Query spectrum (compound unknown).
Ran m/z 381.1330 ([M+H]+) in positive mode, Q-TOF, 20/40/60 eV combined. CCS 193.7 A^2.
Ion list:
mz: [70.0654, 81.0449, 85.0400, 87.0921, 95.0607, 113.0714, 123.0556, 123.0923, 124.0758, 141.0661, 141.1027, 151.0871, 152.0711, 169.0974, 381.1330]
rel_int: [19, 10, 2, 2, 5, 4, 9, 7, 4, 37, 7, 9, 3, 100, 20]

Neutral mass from [M+H]+: 381.1330 - 1.0073 = 380.1257 Da.
Taking C17H21ClN4O4 from the 141 candidates at 10 ppm (+1.6 ppm error, RDBE 9).
Sub-formulas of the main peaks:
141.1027 C7H13N2O+, loss of C10H9ClN2O3
123.0923 C7H11N2+, loss of C10H11ClN2O4
95.0607 C5H7N2+, loss of C12H15ClN2O4
81.0449 C4H5N2+, loss of C13H17ClN2O4
70.0654 C4H8N+, loss of C13H14ClN3O4; pyrrolinium (proline/pyrrolidine immonium)
Match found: C17H21ClN4O4 / COc1cc(-c2noc(CCC(=O)N3CCC(N)C3)n2)cc(Cl)c1OC
